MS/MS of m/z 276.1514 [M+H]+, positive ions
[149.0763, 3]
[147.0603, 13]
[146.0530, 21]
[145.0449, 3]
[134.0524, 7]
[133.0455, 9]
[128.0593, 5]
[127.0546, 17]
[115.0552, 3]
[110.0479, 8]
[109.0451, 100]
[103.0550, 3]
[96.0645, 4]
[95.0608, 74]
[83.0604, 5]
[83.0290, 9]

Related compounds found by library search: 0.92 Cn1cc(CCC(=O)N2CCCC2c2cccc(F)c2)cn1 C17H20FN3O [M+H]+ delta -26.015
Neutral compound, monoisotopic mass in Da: 275.1434
Give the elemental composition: C15H18FN3O
Diagnostic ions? 109.0451 = fluorobenzyl
Give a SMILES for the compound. Cn1ccnc1CN1CC(O)CC1c1ccc(F)cc1
Instrument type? Bruker timsTOF Pro 2
CE: 60 eV
CCS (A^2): 163.0
